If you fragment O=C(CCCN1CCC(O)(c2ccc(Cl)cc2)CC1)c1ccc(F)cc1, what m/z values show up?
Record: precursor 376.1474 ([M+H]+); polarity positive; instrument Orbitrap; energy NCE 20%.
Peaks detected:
Abundant (above 30% of base peak): [165.0710 [C10H10FO+] 376.1472 [C21H24ClFNO2+]]
Less abundant (5-30%): [358.1366 [C21H22ClFNO+]]
Low abundance (below 5%): [194.0731 [C11H13ClN+]]
